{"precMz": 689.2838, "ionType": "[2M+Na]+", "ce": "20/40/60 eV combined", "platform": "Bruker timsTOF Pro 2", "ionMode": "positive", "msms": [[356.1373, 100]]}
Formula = C17H20FN3O3
Rdbe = 9
